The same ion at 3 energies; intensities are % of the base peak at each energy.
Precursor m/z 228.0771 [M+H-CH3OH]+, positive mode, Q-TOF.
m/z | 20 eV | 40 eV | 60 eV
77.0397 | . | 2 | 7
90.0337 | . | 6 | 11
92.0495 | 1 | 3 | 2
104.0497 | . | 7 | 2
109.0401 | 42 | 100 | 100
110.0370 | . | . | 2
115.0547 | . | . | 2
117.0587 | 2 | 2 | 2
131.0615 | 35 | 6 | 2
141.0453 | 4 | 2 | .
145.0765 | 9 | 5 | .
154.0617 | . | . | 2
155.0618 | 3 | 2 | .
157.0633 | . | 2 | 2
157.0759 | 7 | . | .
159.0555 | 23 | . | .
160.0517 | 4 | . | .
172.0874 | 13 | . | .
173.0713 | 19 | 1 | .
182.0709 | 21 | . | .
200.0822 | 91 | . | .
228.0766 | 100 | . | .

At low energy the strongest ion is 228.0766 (C12H10N3O2+), but at high energy 109.0401 (C5H5N2O+) outgrows it.
Formula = C13H13N3O3
Smiles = COC(=O)c1cccc(NC(=O)c2cc(C)n[nH]2)c1
Name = methyl 3-(3-methyl-1H-pyrazole-5-amido)benzoate
